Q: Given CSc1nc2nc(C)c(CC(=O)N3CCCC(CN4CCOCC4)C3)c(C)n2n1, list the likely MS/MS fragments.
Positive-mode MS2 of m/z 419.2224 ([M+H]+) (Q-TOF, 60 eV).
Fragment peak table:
msms = [(207.0709,999,"C9H11N4S+"),(161.0831,643,"C8H9N4+"),(235.0659,607,"C10H11N4OS+"),(100.0763,323,"C5H10NO+"),(188.0703,192),(160.0753,168),(209.0857,60,"C9H13N4S+"),(237.0805,46,"C10H13N4OS+"),(98.0969,45,"C6H12N+"),(120.0564,37),(114.0127,34),(166.0447,30)]
